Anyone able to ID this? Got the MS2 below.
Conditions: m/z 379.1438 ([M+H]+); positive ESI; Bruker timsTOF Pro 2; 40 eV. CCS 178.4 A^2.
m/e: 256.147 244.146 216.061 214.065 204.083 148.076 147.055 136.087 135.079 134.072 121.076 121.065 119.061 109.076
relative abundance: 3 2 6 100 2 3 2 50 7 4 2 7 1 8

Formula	C17H22N4O4S
Groups	amide; phenol; sulfonamide; benzene ring; pyrazole
Smiles	Cn1ncc2c1CCN(S(C)(=O)=O)C2C(=O)NCCc1cccc(O)c1
Name	N-[2-(3-hydroxyphenyl)ethyl]-5-methanesulfonyl-1-methyl-1H,4H,5H,6H,7H-pyrazolo[4,3-c]pyridine-4-carboxamide
